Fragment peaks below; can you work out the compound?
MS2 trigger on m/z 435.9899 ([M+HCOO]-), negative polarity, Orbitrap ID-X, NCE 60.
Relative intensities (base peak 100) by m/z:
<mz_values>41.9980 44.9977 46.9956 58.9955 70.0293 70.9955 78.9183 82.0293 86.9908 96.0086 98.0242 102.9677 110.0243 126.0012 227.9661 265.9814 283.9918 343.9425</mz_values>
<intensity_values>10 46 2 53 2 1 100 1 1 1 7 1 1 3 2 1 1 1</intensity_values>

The [M+HCOO]- assignment implies a neutral mass of 435.9899 - 44.9982 = 390.9917 Da.
Elemental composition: C14H18BrNO3S2, +1.4 ppm, RDBE 6.
Taking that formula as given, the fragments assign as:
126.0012 C5H4NOS-, loss of C10H15BrO4S
98.0242 C4H4NO2-, loss of C11H15BrO3S2
78.9183 Br-, loss of C15H19NO5S2; bromide
58.9955 C2H3S-, loss of C13H16BrNO5S
41.9980 CNO-, loss of C14H19BrO4S2; cyanate
Match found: C14H18BrNO3S2 / COc1ccc(Br)c(C(=O)NCC2(O)CSCCSC2)c1
